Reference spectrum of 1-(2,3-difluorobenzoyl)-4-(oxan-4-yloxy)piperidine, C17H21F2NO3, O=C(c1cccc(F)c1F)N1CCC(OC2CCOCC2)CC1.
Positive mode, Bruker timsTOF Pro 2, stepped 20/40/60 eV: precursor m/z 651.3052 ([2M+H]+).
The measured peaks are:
mz	Relative
326.156	100
224.088	41
142.021	3
141.013	12
Collision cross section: 267.4
